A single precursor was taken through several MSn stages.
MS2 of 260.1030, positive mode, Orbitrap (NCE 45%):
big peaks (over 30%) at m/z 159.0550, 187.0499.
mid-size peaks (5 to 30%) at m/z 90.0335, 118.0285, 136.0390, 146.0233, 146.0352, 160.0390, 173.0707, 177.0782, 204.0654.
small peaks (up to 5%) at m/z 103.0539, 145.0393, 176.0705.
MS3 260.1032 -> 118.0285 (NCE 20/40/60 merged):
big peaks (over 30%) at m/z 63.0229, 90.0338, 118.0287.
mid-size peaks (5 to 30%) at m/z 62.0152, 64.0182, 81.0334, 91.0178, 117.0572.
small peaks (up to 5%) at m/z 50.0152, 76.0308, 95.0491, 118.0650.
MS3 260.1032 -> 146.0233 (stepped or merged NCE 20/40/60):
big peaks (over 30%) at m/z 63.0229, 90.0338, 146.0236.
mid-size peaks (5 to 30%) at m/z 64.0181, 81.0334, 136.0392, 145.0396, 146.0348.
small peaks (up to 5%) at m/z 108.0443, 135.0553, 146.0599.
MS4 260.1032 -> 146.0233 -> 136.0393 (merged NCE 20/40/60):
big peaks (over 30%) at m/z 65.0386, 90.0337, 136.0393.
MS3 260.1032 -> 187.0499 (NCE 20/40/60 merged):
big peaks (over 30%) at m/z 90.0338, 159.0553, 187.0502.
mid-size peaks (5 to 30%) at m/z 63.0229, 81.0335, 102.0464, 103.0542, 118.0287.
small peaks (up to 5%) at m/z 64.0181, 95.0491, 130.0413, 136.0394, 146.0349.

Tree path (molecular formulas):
C13H14N3O3+ -(C6H10N2O2)-> C7H4NO+
C13H14N3O3+ -(C3H7NO)-> C10H7N2O2+
Adduct	[M+H]+
Formula	C13H13N3O3
Smiles	Cc1nnc(-c2cccc(C(=O)N3CC(O)C3)c2)o1
